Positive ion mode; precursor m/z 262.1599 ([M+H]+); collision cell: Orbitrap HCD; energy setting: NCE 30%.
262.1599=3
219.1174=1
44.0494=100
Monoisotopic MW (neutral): 261.1517
Identify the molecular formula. C19H19N
Interpreted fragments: 44.0494 C2H6N+
m/z 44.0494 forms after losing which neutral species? C17H14
How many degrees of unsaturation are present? 11
Chemotaxonomic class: Benzenoids > Dibenzocycloheptenes
Annotation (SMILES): CN1CCC2=C(C1)c1ccccc1Cc1ccccc12
Can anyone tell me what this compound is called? Setiptiline
